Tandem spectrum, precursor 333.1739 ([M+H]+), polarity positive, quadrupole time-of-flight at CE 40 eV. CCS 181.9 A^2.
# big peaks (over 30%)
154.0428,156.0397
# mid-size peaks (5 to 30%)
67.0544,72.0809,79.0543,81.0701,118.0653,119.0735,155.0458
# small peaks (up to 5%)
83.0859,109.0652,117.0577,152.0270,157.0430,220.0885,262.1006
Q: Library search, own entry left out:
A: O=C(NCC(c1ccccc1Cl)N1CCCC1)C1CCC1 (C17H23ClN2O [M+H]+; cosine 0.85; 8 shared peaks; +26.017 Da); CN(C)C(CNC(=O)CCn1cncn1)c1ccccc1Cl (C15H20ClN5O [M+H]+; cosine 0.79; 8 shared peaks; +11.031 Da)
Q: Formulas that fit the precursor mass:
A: C12H24F4N4S (+2.5 ppm), C19H25ClN2O (+3.3 ppm), C13H27ClF2N2O3 (-3.6 ppm); 37 CHNOPSFCl formulas within 10 ppm
Q: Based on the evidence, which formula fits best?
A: C19H25ClN2O
Q: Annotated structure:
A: O=C(CC1C=CCC1)NCC(c1cccc(Cl)c1)N1CCCC1
Q: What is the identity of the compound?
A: N-[2-(3-chlorophenyl)-2-(pyrrolidin-1-yl)ethyl]-2-(cyclopent-2-en-1-yl)acetamide
